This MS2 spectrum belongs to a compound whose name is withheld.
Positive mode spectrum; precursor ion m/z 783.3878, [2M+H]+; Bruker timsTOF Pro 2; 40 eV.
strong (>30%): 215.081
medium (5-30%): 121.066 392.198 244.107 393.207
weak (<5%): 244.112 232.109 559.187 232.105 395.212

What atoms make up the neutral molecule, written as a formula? C23H25N3O3. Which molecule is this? 1-[(4-methoxyphenyl)methyl]-N-{[(2R,3S)-2-phenyloxolan-3-yl]methyl}-1H-pyrazole-4-carboxamide. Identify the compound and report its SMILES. c1cc(Cn2cc(C(=O)NCC3CCOC3c3ccccc3)cn2)ccc1OC.
